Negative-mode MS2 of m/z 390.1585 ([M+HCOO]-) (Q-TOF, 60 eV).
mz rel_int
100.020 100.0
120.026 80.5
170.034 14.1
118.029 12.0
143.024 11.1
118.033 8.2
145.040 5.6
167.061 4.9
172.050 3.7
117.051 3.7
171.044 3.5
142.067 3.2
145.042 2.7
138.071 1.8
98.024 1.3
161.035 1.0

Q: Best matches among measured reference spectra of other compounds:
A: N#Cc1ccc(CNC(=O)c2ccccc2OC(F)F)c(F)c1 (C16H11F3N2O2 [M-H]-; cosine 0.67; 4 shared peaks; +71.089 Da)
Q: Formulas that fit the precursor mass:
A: C17H20FN5O2 (+0.6 ppm), C16H27NO5S (-2.0 ppm), C16H25ClFN3O2 (-4.7 ppm); 47 CHNOPSFCl formulas within 10 ppm
Q: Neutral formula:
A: C17H20FN5O2
Q: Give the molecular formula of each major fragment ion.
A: 172.050 C9H6N3O-, 145.040 C8H5N2O-, 143.024 C8H3N2O-, 120.026 C7H3FN-, 118.029 C7H4NO-, 100.020 C7H2N-
Q: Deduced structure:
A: CC(C)c1noc(CCCNC(=O)NCc2ccc(C#N)cc2F)n1
